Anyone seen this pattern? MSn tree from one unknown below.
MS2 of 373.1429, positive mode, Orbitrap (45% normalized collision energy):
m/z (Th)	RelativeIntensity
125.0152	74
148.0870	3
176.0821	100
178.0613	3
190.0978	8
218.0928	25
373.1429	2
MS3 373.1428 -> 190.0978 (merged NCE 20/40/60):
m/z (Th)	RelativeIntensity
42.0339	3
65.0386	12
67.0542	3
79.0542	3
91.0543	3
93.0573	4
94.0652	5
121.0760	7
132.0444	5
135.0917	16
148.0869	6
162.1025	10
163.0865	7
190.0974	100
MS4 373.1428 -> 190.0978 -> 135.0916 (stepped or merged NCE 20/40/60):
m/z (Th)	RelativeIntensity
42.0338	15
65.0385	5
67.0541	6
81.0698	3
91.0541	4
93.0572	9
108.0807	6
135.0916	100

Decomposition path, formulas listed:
C19H22ClN4O2+ -(C9H10ClNO)-> C10H12N3O+ -(C2HNO)-> C8H11N2+
1. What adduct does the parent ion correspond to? [M+H]+
2. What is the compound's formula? C19H21ClN4O2
3. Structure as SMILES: Cc1nc2cc(=O)[nH]n2c(C)c1CCC(=O)N(C)Cc1ccc(Cl)cc1
